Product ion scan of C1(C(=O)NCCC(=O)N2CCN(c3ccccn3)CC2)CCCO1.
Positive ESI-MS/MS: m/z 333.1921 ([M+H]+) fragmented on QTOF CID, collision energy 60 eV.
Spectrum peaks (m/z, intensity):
{"masses": [121.0766,71.0494,109.0767,147.0927,78.0340,96.0567,164.1192,95.0610,108.0559,68.0497,94.0648,72.0446], "heights": [100,50,45,15,14,10,8,6,6,6,5,5], "assignment": ["C7H9N2+","C4H7O+","C6H9N2+","C9H11N2+","C5H4N+","","C9H14N3+","C5H7N2+","","C4H6N+","C6H8N+","C3H6NO+"]}
CCS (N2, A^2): 173.4
